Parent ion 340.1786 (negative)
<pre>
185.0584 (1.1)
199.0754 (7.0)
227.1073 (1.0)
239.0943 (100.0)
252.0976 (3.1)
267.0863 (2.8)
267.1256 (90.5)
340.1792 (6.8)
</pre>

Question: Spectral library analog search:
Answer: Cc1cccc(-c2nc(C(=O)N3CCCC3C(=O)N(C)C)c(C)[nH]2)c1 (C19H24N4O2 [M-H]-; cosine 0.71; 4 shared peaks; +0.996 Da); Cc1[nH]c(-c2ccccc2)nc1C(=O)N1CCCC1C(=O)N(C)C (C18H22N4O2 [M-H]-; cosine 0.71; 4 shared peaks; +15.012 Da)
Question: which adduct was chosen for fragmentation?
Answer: [M-H]-
Question: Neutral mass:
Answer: 341.1852
Question: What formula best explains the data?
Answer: C18H23N5O2
Question: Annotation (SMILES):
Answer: CCc1cc(=O)[nH]c(-c2ccc(N3CCCC3C(=O)N(C)C)nc2)n1
Question: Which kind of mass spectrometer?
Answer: Bruker timsTOF Pro 2
Question: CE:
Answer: 40 eV
Question: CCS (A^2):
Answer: 195.3
